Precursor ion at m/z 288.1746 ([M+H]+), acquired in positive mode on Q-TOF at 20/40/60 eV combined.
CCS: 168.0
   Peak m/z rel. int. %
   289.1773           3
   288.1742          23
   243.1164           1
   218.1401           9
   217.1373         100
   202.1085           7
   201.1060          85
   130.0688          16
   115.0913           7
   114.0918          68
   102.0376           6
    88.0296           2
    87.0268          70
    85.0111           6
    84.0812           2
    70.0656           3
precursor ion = C13H26N3O2S+
formula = C13H25N3O2S
rdbe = 3
smiles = CCNC(=O)N(CCN1CCOCC1)C1CCSC1
